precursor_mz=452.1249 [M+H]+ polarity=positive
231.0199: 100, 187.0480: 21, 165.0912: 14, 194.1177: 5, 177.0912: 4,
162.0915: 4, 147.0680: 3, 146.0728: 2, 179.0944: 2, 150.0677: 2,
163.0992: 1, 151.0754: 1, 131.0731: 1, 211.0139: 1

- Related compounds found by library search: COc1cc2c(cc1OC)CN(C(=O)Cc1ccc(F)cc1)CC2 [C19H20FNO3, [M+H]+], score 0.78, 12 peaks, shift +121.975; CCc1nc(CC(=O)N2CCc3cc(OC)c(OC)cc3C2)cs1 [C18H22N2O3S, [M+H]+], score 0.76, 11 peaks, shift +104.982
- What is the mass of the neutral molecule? 451.1177
- Proposed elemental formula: C21H20F3N3O3S
- What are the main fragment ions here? 231.0199 C9H6F3N2S+, 194.1177 C11H16NO2+, 187.0480 C8H6F3N2+, 177.0912 C11H13O2+, 165.0912 C10H13O2+, 162.0915 C10H12NO+, 147.0680 C9H9NO+
- Structure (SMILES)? COc1cc2c(cc1OC)CN(C(=O)CSc1nc(C)cc(C(F)(F)F)c1C#N)CC2
- Instrument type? Orbitrap ID-X
- Collision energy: NCE 60
